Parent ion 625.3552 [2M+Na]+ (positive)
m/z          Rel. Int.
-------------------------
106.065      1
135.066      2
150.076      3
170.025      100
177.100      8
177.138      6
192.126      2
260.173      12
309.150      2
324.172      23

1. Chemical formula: C14H27N3O2S
2. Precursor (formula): C28H54N6NaO4S2+
3. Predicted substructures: tertiary amine, urea, pyrrolidine
4. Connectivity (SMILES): CC(CS(C)=O)NC(=O)N1CCC(CN2CCCC2)C1
5. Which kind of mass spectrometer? Bruker timsTOF Pro 2
6. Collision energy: 60 eV
7. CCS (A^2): 256.8
